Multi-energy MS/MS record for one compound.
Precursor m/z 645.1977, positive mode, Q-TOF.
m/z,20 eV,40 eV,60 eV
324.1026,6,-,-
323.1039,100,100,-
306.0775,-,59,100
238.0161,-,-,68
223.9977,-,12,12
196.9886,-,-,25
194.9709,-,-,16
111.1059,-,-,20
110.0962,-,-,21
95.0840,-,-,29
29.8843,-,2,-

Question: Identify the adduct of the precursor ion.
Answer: [2M+H]+
Question: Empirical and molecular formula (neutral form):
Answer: C13H17F3N2O2S
Question: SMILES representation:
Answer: CC1CCCN(S(=O)(=O)c2cc(F)c(F)c(F)c2)C1CN
